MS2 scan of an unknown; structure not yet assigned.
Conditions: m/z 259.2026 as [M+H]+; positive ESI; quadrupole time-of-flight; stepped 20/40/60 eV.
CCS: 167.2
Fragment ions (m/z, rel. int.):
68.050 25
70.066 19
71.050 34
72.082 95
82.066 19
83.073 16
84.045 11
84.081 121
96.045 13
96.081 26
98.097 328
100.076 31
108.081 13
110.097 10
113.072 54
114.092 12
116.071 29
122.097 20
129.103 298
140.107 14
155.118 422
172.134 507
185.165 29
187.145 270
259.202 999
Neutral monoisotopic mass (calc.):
258.1943
Deduce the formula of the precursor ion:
C13H27N2O3+
Main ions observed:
187.145 C9H19N2O2+; 172.134 C9H18NO2+; 155.118 C8H15N2O+; 129.103 C6H13N2O+; 113.072 C5H9N2O+; 98.097 C6H12N+; 84.081 C5H10N+; 72.082 C4H10N+
The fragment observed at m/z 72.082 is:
C4H10N+
Neutral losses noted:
C4H9NO (morpholine) to 172.134
Any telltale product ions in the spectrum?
100.076 = methylene-morpholinium
Identify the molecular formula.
C13H26N2O3
What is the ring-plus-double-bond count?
2
Substructure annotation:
amide; methoxy; tertiary amine; morpholine
Output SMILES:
COCC1CN(CC(=O)NC(C)C)CC(C)(C)O1
Compound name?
2-[6-(methoxymethyl)-2,2-dimethylmorpholin-4-yl]-N-(propan-2-yl)acetamide
